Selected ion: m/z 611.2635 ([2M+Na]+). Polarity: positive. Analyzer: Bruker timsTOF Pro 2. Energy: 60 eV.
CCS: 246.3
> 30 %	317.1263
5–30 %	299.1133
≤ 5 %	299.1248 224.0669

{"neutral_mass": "294.1368", "formula": "C18H18N2O2", "fragments": "317.1263 C18H18N2NaO2+"}
